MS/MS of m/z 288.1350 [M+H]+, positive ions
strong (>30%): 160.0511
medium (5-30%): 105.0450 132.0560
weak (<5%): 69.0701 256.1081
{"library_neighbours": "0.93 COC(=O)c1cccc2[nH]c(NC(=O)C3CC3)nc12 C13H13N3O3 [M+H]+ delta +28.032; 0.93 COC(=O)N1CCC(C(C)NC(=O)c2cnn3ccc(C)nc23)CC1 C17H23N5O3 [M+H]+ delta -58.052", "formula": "C15H17N3O3", "rdbe": "9", "smiles": "COC(=O)c1cccc2[nH]c(NC(=O)C3CC(C)C3)nc12", "name": "methyl 2-(3-methylcyclobutaneamido)-1H-1,3-benzodiazole-4-carboxylate", "instrument": "Bruker timsTOF Pro 2", "collision_energy": "40 eV", "ccs": "170.2"}
